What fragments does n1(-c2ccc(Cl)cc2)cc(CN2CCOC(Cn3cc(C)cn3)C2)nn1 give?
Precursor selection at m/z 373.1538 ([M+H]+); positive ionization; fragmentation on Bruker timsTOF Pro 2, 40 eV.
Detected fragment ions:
94.066, 7.9; 100.076, 6.1; 111.000, 7.2; 112.076, 32.5
121.076, 48.6; 126.092, 8.1; 128.050, 29.1; 138.011, 10.3
139.087, 39.8; 164.027, 100.0; 182.129, 17.3; 194.129, 43.2
